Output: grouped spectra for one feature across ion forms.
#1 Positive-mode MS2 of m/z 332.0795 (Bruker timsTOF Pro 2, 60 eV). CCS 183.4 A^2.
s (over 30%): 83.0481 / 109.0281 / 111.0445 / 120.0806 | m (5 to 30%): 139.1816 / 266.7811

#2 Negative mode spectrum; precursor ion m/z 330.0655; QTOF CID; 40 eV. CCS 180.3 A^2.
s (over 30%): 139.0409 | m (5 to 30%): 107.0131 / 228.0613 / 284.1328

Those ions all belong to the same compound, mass 331.0722 from 332.0795 as [M+H]+; 331.0728 from 330.0655 as [M-H]-.
Formula	C13H17NO7S
Fragments	from the [M+H]+ precursor, 111.0445 C6H7O2+, 109.0281 C6H5O2+, 83.0481 C5H7O+
Smiles	COC(=O)c1cc(S(=O)(=O)N2CCCCC2C(=O)O)oc1C
